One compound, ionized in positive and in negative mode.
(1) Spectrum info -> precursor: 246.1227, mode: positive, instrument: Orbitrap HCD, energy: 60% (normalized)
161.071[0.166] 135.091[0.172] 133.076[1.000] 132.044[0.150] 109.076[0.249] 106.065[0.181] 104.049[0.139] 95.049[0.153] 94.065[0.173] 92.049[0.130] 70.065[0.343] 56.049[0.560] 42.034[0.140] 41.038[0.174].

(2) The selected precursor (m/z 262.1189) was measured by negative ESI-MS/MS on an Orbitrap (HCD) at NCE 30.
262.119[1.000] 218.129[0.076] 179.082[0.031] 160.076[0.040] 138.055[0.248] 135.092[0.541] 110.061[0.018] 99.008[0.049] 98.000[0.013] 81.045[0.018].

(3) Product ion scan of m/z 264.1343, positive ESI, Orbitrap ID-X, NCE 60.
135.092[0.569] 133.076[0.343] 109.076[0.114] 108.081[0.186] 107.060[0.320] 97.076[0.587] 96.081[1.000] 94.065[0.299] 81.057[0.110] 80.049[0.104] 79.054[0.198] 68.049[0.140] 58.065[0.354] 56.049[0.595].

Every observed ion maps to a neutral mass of 263.1260 from 246.1227 as [M+H-H2O]+, 263.1262 from 262.1189 as [M-H]-, 263.1270 from 264.1343 as [M+H]+.
What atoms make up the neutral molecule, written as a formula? C13H17N3O3. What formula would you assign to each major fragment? from the [M+H-H2O]+ precursor, 133.076 C8H9N2+; 109.076 C6H9N2+; 106.065 C7H8N+; 70.065 C4H8N+; 56.049 C3H6N+. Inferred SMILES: Cc1c(C2C(C(=O)O)CC(=O)N2C2CC2)cnn1C.
